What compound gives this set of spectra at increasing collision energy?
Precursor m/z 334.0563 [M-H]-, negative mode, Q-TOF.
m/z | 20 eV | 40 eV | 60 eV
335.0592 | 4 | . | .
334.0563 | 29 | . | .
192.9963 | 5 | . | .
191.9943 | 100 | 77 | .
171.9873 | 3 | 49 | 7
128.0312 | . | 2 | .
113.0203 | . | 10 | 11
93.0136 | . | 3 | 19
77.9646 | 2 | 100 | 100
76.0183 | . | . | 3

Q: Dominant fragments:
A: 171.9873 C6H3FNO2S-, 113.0203 C6H3F2-, 93.0136 C6H2F-, 77.9646 NO2S-
Q: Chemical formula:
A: C13H15F2NO5S
Q: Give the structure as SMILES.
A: O=C(O)C1(CNS(=O)(=O)c2c(F)cccc2F)CCOCC1
Q: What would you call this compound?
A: 4-[(2,6-difluorobenzenesulfonamido)methyl]oxane-4-carboxylic acid
